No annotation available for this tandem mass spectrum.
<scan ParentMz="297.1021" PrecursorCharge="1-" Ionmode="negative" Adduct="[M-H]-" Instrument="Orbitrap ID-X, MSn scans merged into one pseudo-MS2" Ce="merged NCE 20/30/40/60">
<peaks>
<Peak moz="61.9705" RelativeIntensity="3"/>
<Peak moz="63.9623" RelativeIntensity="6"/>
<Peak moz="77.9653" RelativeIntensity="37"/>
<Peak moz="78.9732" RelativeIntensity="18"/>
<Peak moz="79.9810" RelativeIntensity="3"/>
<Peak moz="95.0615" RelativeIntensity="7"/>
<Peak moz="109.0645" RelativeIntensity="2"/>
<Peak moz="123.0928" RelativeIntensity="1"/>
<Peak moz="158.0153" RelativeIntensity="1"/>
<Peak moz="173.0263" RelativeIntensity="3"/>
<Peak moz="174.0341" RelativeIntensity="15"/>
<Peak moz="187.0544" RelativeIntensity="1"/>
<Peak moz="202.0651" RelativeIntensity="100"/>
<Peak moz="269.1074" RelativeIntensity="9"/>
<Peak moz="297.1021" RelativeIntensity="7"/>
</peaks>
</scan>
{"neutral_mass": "298.1100", "precursor_ion": "C12H17N4O3S-", "fragments": "269.1074 C11H17N4O2S-, 202.0651 C7H12N3O2S-, 174.0341 C5H8N3O2S-, 78.9732 HNO2S-, 77.9653 NO2S-", "neutral_losses": "CO (carbon monoxide) to 269.1074", "formula": "C12H18N4O3S", "rdbe": "6", "groups": "sulfonamide; pyrazole", "smiles": "c1(C)nn(CC)c(C)c1S(=O)(=O)NCCc1cnoc1"}
